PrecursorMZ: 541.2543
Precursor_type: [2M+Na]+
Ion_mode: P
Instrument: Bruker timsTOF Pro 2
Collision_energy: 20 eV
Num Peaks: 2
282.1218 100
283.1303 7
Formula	C14H17N3O2
Fragments	282.1218 C14H17N3NaO2+
